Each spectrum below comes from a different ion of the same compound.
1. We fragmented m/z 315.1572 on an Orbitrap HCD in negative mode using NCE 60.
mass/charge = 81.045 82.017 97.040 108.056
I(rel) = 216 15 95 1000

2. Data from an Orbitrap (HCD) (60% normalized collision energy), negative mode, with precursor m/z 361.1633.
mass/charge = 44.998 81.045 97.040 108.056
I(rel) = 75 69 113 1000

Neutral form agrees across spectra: 316.1645 from 315.1572 as [M-H]-; 316.1651 from 361.1633 as [M+HCOO]-.
1. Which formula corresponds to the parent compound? C15H20N6O2
2. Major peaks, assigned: from the [M+HCOO]- precursor, 108.056 C5H6N3-; 97.040 C4H5N2O-; 81.045 C4H5N2-
3. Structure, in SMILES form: O=C(Nc1cnc(C)nc1)NC1CCCC1Oc1cnn(C)c1
